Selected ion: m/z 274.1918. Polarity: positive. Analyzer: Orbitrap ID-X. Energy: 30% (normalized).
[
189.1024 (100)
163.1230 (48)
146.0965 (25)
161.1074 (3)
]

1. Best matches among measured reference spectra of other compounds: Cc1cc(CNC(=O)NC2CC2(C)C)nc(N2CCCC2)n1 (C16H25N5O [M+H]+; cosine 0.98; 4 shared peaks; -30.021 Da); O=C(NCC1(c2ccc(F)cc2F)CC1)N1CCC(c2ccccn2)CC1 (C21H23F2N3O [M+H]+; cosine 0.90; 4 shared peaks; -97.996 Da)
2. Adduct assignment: [M+H]+
3. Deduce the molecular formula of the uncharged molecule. C16H23N3O
4. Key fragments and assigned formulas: 189.1024 C11H13N2O+, 163.1230 C10H15N2+, 161.1074 C10H13N2+, 146.0965 C10H12N+
5. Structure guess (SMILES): O=C(NC1CCCC1)N1CCC(c2ccccn2)CC1
